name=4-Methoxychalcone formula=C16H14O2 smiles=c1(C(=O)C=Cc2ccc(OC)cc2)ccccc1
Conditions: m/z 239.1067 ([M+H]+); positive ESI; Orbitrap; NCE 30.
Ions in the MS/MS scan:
{95.049, 48} <C6H7O+>,{103.054, 38} <C8H7+>,{105.033, 999} <C7H5O+>,{131.049, 178} <C9H7O+>,{133.065, 149} <C9H9O+>,
{137.060, 24},{161.060, 846} <C10H9O2+>,{211.112, 42} <C15H15O+>,{221.096, 62} <C16H13O+>,{239.107, 386} <C16H15O2+>
